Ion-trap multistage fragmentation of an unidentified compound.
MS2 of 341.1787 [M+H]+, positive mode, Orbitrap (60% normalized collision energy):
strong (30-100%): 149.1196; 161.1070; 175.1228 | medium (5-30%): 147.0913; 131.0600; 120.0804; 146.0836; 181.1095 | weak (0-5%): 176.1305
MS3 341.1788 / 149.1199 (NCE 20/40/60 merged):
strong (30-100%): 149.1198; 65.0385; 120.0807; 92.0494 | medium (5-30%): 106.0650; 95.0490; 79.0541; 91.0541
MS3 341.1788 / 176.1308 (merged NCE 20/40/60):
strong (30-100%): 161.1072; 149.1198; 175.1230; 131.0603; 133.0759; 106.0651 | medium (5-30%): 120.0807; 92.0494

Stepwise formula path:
C19H25N4S+, minus C9H10N3S gives C10H15N+
C19H25N4S+, minus C8H9N2S gives C11H16N2+
1. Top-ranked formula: C19H24N4S
2. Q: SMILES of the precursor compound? CCN(CC)c1ccc(C=NNC(=S)Nc2cccc(C)c2)cc1
